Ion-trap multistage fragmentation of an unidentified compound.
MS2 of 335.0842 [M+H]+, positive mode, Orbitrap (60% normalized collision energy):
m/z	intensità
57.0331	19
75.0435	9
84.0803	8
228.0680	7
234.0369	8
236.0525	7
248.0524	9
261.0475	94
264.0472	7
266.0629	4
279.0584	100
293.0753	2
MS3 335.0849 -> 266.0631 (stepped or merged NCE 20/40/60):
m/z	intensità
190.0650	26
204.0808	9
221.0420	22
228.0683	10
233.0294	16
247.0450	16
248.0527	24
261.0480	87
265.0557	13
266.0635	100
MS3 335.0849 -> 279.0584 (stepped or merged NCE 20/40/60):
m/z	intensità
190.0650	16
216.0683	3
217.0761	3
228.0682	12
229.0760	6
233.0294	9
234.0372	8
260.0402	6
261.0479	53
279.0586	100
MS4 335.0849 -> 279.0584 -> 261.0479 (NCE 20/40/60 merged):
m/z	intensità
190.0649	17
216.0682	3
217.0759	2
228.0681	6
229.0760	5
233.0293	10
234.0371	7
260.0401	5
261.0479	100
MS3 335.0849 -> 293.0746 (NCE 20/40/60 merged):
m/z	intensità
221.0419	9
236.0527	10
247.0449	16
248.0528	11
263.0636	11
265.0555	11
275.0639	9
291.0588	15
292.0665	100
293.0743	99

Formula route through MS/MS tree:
C19H15N2O2S+ -(C3H3NO)-> C16H12NOS+
C19H15N2O2S+ -(C3H4O)-> C16H11N2OS+ -(H2O)-> C16H9N2S+
C19H15N2O2S+ -(C2H2O)-> C17H13N2OS+
Suggest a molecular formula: C19H14N2O2S
Structure, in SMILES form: CC(=O)COc1nc(-c2ccccc2)cc(-c2cccs2)c1C#N
